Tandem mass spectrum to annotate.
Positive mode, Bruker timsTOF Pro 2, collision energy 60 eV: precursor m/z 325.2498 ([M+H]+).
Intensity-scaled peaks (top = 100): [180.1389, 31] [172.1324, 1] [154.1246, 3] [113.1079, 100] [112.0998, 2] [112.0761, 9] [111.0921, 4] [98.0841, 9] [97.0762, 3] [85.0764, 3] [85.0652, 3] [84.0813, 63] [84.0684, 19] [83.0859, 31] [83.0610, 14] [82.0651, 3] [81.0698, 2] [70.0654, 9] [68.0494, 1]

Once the [M+H]+ adduct is accounted for, M = 325.2498 - 1.0073 = 324.2425 Da.
Note: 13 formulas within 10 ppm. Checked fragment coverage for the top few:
C11H32N8OS +1.7 ppm, 77%
C18H32N2O3 +3.8 ppm, 99%
C16H29FN6 -3.9 ppm, 85%
C12H33N6O2P +7.0 ppm, 77%
C13H30F2N6O -7.4 ppm, 77%
Assigned: C18H32N2O3; ppm error +3.8; rings + double bonds 4.
Fragments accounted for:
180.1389 C11H18NO+, loss of C7H15NO2
113.1079 C6H13N2+, loss of C12H20O3
112.0761 C6H10NO+, loss of C12H23NO2
98.0841 C5H10N2+, loss of C13H23O3
84.0813 C5H10N+, loss of C13H23NO3
84.0684 C4H8N2+, loss of C14H25O3
83.0859 C6H11+, loss of C12H22N2O3
83.0610 C4H7N2+, loss of C14H26O3
70.0654 C4H8N+, loss of C14H25NO3
The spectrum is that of 2-cyclopentyl-1-(4-{2-[(oxolan-2-yl)methoxy]ethyl}piperazin-1-yl)ethan-1-one, C18H32N2O3, SMILES O=C(CC1CCCC1)N1CCN(CCOCC2CCCO2)CC1.
